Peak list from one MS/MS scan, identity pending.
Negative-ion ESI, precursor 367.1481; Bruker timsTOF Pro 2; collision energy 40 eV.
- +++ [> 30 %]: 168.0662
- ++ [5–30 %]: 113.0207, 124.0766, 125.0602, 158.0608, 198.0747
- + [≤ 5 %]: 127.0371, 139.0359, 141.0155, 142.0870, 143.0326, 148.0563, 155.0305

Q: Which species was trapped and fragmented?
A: [M-H]-
Q: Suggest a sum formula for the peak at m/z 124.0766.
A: C7H10NO-
Q: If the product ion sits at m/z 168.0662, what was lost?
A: C10H11F2NO
Q: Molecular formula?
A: C18H22F2N2O4
Q: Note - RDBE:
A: 8
Q: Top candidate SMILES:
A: O=C(O)C1CCC(NC(=O)N2CCOC(c3ccc(F)c(F)c3)C2)CC1
Q: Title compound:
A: 4-{[2-(3,4-difluorophenyl)morpholine-4-carbonyl]amino}cyclohexane-1-carboxylic acid
